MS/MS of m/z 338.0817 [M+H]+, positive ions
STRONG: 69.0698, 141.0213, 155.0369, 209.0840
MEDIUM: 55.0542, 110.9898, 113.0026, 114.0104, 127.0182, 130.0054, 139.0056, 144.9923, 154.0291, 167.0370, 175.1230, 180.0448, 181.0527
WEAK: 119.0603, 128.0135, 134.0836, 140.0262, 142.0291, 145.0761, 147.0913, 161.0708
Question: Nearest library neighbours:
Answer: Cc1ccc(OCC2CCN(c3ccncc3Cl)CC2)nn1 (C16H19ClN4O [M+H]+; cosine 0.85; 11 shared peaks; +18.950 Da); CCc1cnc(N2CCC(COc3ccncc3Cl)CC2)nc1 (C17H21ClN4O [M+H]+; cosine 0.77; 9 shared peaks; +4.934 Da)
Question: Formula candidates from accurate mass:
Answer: C11H22ClF2NO2S2 (-1.3 ppm), C16H17Cl2N3O (-1.3 ppm), C11H17Cl2F4N3 (+2.5 ppm), C12H9F2N7O3 (+2.8 ppm), C14H15N3O5S (+3.5 ppm); 45 CHNOPSFCl formulas within 5 ppm
Question: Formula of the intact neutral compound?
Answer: C16H17Cl2N3O
Question: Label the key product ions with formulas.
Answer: 209.0840 C11H14ClN2+, 181.0527 C9H10ClN2+, 155.0369 C7H8ClN2+, 141.0213 C6H6ClN2+, 69.0698 C5H9+
Question: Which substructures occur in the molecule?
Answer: pyridine, piperidine, aryl chloride
Question: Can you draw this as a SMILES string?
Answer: Clc1cnccc1OCC1CCN(c2ccncc2Cl)CC1
Question: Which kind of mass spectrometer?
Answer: Orbitrap ID-X
Question: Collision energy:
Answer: NCE 60
